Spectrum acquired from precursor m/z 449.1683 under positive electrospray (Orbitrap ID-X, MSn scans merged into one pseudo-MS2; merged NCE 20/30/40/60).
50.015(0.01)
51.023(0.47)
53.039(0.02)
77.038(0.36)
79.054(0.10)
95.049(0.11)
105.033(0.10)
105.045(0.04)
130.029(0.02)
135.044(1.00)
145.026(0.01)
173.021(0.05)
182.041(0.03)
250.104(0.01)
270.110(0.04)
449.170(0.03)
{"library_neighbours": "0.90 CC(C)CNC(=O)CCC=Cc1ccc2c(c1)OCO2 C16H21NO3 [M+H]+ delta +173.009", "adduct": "[M+H]+", "candidate_formulas": "C23H23F3N2O4 (+0.1 ppm), C12H29ClN8O6S (-2.0 ppm), C15H28Cl2F6N4 (+3.4 ppm), C12H27Cl2FN10O3 (-4.1 ppm), C21H28F4N2S2 (-4.4 ppm); 125 CHNOPSFCl formulas within 5 ppm", "formula": "C23H23F3N2O4", "name": "N-[(2H-1,3-BENZODIOXOL-5-YL)METHYL]-4-METHYL-1-[2-(TRIFLUOROMETHYL)BENZOYL]PIPERIDINE-4-CARBOXAMIDE", "smiles": "CC1(C(=O)NCc2ccc3c(c2)OCO3)CCN(C(=O)c2ccccc2C(F)(F)F)CC1"}
